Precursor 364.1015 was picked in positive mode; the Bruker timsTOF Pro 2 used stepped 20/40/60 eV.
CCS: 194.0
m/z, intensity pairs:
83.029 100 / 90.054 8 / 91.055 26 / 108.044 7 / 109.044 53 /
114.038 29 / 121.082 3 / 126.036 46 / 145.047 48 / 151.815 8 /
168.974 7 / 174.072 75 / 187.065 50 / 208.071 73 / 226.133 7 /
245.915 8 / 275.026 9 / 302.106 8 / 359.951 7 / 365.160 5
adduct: [M+H]+
neutral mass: 363.0941
precursor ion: C18H19FNO4S+
fragments: 126.036 C6H8NS+; 114.038 C5H8NS+; 109.044 C7H6F+
diagnostic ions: 109.044 = fluorobenzyl
formula: C18H18FNO4S
rdbe: 10
groups: sulfonamide; benzene ring; pyrrolidine; aryl fluoride
smiles: O=S(=O)(Cc1ccccc1F)N1CCCC1c1ccc2c(c1)OCO2
